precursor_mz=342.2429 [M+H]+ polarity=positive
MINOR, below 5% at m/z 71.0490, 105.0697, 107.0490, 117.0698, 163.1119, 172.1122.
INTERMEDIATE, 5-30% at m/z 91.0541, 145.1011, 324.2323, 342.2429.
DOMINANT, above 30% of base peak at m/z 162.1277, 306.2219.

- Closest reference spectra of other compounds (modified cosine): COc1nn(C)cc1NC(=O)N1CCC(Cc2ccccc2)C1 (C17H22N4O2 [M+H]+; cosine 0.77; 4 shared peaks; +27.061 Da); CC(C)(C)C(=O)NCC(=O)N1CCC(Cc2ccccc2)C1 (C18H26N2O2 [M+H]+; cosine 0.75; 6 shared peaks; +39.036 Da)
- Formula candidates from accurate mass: C22H31NO2 (+0.4 ppm), C12H29F2N7O2 (+1.6 ppm), C17H32ClN5 (+2.9 ppm), C12H32FN7OS (-4.9 ppm), C15H28FN7O (+4.9 ppm); 11 CHNOPSFCl formulas within 5 ppm
- Determine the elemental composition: C22H31NO2
- Best-matching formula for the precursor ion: C22H32NO2+
- Fragment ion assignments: 324.2323 C22H30NO+; 306.2219 C22H28N+; 163.1119 C11H15O+; 162.1277 C11H16N+; 145.1011 C11H13+; 117.0698 C9H9+; 91.0541 C7H7+
- Structure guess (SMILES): CCCC(NC(CCC)C(O)c1ccccc1)C(O)c1ccccc1
- Which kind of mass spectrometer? Orbitrap ID-X
- Collision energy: NCE 30
